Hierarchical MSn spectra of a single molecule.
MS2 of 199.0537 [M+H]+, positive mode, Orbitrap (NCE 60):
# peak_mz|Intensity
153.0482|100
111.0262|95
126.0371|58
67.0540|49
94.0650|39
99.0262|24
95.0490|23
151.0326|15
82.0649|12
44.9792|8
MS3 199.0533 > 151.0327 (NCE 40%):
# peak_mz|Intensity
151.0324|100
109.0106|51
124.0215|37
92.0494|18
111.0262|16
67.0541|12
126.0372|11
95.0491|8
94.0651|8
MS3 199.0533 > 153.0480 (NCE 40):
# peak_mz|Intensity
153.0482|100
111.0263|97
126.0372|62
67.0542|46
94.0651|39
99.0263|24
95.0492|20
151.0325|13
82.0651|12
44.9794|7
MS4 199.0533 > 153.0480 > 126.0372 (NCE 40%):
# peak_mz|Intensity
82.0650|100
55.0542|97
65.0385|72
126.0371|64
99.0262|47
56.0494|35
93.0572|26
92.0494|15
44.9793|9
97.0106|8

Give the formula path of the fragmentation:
C8H11N2O2S+ -(CH4O2)-> C7H7N2S+
C8H11N2O2S+ -(CH2O2)-> C7H9N2S+ -(CHN)-> C6H8NS+
Empirical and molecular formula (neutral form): C8H10N2O2S. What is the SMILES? Nc1nc2c(s1)CCCC2C(=O)O.
